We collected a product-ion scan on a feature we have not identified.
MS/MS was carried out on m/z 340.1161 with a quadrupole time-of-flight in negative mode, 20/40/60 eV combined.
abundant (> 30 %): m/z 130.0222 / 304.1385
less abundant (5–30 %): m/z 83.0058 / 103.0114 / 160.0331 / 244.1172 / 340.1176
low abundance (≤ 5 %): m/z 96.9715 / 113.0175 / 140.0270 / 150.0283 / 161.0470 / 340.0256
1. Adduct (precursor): [M+Cl]-
2. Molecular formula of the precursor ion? C12H18ClF3N5O-
3. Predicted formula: C12H18F3N5O
4. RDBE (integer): 5
5. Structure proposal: CC1NCCCC1C(=O)NCC(n1cncn1)C(F)(F)F
6. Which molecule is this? (2R,3R)-2-methyl-N-[3,3,3-trifluoro-2-(1H-1,2,4-triazol-1-yl)propyl]piperidine-3-carboxamide
